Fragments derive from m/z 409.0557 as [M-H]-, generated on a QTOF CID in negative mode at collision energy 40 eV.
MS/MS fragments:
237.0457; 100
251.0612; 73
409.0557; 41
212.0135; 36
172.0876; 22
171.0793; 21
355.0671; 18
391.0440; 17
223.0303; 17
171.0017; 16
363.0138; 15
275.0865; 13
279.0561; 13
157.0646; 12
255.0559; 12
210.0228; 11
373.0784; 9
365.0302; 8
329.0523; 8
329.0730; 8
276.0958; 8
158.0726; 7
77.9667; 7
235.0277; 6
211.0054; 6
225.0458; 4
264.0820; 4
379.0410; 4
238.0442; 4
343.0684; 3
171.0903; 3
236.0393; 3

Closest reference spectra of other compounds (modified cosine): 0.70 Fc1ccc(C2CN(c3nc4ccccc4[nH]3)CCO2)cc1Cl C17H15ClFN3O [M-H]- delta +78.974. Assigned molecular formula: C17H16ClFN4O3S. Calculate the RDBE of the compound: 11. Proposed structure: NS(=O)(=O)c1ccc2[nH]c(N3CCOC(c4ccc(F)cc4Cl)C3)nc2c1.
